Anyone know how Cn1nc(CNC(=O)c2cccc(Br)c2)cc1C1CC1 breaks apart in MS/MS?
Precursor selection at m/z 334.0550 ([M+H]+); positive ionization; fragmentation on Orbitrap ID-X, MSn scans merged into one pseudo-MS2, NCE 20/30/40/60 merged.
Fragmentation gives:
Faint	42.0339 [C2H4N+]; 43.0291; 53.0386; 68.0494; 77.0384 [C6H5+]; 94.0651 [C6H8N+]; 95.0491
Moderate	65.0385; 67.0542; 91.0541; 334.0549 [C15H17BrN3O+]
Intense	135.0915 [C8H11N2+]
